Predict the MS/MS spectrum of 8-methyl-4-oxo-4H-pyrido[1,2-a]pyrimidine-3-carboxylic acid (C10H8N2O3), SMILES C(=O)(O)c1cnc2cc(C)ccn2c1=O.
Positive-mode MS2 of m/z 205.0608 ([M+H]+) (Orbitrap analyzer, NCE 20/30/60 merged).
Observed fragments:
INTENSE [over 30%]: 110.060 161.071 205.061
MODERATE [5 to 30%]: 65.038 92.049 119.060 137.071 187.050
FAINT [up to 5%]: 133.076
